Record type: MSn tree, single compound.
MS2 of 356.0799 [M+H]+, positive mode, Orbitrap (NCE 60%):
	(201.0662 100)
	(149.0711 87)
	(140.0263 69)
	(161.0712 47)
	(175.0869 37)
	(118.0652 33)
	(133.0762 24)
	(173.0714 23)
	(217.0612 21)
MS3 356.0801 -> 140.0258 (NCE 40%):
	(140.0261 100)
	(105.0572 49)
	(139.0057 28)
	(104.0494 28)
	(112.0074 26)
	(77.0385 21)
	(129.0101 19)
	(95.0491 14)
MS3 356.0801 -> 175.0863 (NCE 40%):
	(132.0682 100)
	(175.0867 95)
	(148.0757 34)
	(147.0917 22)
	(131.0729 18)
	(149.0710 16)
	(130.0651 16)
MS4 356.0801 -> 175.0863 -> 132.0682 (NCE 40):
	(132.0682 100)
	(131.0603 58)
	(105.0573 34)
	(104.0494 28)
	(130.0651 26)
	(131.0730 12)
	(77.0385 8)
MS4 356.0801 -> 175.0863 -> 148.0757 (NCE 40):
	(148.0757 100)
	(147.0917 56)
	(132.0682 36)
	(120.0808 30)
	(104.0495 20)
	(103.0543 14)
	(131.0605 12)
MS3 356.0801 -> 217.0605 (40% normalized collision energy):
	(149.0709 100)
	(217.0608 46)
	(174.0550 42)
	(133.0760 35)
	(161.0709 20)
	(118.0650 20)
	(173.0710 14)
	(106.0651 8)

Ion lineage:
C18H15ClN3O3+ -(C11H8N2O3)-> C7H7ClN+
C18H15ClN3O3+ -(C8H4ClNO2)-> C10H11N2O+ -(C2H3O)-> C8H8N2+
C18H15ClN3O3+ -(C8H4ClNO2)-> C10H11N2O+ -(CHN)-> C9H10NO+
C18H15ClN3O3+ -(C7H6ClN)-> C11H9N2O3+
Composition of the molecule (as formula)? C18H14ClN3O3
Structure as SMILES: Cc1cc(C)c2c3c(oc2n1)C(=O)N(c1cccc(Cl)c1)CC(=O)N3
